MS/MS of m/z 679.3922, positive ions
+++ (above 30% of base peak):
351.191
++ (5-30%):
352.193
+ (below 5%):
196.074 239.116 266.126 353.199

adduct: [2M+Na]+
formula: C17H24N6O
smiles: CCCn1nnnc1CN(C)C1CCCN(c2ccccc2)C1=O
instrument: Bruker timsTOF Pro 2
collision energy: 40 eV
ccs: 256.7
